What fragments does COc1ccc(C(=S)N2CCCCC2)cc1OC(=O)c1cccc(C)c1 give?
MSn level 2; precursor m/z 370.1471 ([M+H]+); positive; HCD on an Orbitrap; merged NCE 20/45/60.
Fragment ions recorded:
91.0538 = 26; 109.0643 = 9; 119.0486 = 100; 128.0523 = 3; 167.0158 = 4; 285.0578 = 15; 370.1466 = 60
